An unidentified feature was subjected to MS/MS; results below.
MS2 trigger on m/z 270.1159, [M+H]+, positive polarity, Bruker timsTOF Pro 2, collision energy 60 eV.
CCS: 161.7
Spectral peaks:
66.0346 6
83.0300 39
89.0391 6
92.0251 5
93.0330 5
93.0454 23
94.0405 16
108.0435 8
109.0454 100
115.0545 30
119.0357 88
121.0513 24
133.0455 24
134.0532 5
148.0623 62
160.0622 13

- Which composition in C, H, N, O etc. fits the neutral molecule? C14H12FN5
- Enter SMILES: Fc1ccccc1C1CN(c2ncnc3[nH]ncc23)C1
